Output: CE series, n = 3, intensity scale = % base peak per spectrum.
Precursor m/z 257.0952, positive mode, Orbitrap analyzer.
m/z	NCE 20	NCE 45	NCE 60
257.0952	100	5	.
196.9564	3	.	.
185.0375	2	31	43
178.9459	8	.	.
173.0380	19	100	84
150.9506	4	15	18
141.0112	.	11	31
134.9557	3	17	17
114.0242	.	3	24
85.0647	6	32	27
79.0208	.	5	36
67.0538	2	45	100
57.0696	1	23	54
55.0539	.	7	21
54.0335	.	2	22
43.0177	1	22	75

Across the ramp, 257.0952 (C11H17N2O3S+) is the base peak at the low end and 67.0538 (C5H7+) at the high end.
- PRECURSOR_TYPE: [M+H]+
- Propose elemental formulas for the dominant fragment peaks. 185.0375 C7H9N2O2S+, 173.0380 C6H9N2O2S+, 141.0112 C5H5N2OS+, 114.0242 C4H6N2S+, 85.0647 C5H9O+, 67.0538 C5H7+, 57.0696 C4H9+, 55.0539 C4H7+
- Composition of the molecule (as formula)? C11H16N2O3S
- SMILES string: COC(=O)c1sc(NCC2CCCO2)nc1C
